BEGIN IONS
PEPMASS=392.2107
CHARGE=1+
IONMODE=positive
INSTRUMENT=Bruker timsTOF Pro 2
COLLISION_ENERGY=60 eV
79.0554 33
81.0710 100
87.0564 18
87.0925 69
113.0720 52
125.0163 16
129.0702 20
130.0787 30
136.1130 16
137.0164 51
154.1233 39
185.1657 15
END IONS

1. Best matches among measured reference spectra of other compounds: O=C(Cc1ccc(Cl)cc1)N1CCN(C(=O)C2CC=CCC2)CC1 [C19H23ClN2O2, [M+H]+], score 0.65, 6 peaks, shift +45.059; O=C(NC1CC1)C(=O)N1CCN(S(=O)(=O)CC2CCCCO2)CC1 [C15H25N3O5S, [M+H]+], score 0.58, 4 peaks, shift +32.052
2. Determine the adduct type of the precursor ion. [M+H]+
3. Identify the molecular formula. C21H30ClN3O2
4. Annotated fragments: 154.1233 C9H16NO+; 137.0164 C8H6Cl+; 130.0787 C10H10+; 129.0702 C10H9+; 113.0720 C5H9N2O+; 87.0925 C4H11N2+; 81.0710 C6H9+; 79.0554 C6H7+
5. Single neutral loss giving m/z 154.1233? C12H15ClN2O
6. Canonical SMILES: CN1CCN(C(=O)NCC2(c3ccc(Cl)cc3)CC2)CCC12CCOCC2
